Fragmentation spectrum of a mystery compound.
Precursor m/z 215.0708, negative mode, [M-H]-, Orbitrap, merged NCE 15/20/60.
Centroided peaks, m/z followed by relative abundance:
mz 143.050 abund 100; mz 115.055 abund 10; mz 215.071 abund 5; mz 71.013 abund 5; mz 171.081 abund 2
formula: C13H12O3
smiles: CC(Oc1ccc2ccccc2c1)C(=O)O
